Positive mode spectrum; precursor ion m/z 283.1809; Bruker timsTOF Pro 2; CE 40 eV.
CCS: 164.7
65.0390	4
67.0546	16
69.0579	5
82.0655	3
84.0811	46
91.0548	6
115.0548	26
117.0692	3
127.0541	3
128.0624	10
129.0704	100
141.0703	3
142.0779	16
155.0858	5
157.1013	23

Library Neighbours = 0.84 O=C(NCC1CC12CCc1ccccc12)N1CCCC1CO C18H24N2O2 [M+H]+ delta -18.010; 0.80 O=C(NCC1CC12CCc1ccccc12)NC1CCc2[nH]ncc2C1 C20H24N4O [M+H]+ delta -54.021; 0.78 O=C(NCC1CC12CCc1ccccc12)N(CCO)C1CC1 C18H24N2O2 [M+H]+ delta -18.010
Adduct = [M+H-H2O]+
Formula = C18H24N2O2
Fragments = 129.0704 C10H9+, 115.0548 C9H7+, 84.0811 C5H10N+
Smiles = O=C(NCC(O)C1CC1)NCC1CC12CCc1ccccc12
